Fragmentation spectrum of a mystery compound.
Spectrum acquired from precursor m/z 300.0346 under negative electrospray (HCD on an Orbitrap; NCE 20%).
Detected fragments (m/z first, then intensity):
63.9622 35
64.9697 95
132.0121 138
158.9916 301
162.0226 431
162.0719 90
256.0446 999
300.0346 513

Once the [M-H]- adduct is accounted for, M = 300.0346 + 1.0073 = 301.0419 Da.
Of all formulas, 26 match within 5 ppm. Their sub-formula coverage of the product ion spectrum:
C10H14F3NO2S2 +0.2 ppm, 96%
C12H12FNO5S -0.5 ppm, 100%
C9H13F2NO6S -4.3 ppm, 96%
Assigned: C12H12FNO5S; ppm error -0.5; rings + double bonds 7.
Fragment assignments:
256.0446 C11H11FNO3S-, loss of carbon dioxide (CO2)
162.0226 C5H8NO3S-, loss of C7H3FO2
158.9916 C6H4FO2S-, loss of C6H7NO3
132.0121 C4H6NO2S-, loss of C8H5FO3
64.9697 HO2S-, loss of C12H10FNO3
63.9622 O2S-, loss of C12H11FNO3
Fragment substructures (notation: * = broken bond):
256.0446 *c1cc(F)cc(S(=O)(=O)N2CCOC3CC32)c1
162.0226 *S(=O)(=O)N1CCOC2CC21
158.9916 *c1cc(F)cc(S(*)(=O)=O)c1
Our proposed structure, O=C(O)c1cc(F)cc(S(=O)(=O)N2CCOC3CC32)c1, matches the formula C12H12FNO5S.
Caveat: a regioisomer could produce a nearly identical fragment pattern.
